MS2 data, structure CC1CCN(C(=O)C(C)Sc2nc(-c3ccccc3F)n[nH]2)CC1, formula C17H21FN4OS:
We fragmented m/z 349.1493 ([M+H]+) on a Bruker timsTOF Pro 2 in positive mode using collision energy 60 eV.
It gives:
[(84.082, 4) / (98.098, 17) / (100.113, 20) / (102.035, 19) / (121.033, 11) / (122.041, 100) / (126.128, 16) / (130.040, 4) / (138.059, 5) / (144.056, 4) / (163.067, 4) / (164.063, 24) / (179.008, 7) / (188.062, 9) / (196.034, 27) / (222.050, 48)]
Ion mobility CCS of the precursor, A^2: 183.0
